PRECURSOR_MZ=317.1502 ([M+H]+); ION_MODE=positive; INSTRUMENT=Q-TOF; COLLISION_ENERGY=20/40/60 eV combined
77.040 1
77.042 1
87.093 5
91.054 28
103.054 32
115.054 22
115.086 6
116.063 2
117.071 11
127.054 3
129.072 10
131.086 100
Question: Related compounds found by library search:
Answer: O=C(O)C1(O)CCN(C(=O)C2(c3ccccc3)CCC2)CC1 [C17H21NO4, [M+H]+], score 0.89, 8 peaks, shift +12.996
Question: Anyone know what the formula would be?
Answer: C17H20N2O4
Question: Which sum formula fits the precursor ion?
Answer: C17H21N2O4+
Question: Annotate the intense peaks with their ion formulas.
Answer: 131.086 C10H11+, 129.072 C10H9+, 117.071 C9H9+, 115.086 C5H11N2O+, 115.054 C9H7+, 103.054 C8H7+, 91.054 C7H7+, 87.093 C4H11N2+
Question: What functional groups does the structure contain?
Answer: carboxylic acid; amide; benzene ring; piperazine
Question: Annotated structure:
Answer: O=C(O)C(=O)N1CCN(C(=O)C2(c3ccccc3)CCC2)CC1
